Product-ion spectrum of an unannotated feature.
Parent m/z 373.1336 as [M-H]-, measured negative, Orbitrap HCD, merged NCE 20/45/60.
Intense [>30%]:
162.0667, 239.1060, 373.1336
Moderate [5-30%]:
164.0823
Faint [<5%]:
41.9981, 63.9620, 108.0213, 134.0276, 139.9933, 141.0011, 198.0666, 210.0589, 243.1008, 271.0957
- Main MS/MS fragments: 164.0823 C8H10N3O-, 162.0667 C8H8N3O-
- Fragment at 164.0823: C8H10N3O-
- To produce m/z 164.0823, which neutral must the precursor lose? C10H11NO2S
- From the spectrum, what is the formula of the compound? C18H22N4O3S
- How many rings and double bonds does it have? 10
- Which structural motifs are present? amide; sulfonamide; benzene ring; pyrrolidine; pyrazole
- Translate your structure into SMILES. Cc1c(NC(=O)c2ccc(S(=O)(=O)N3CCCC3)cc2)n[nH]c1C1CC1
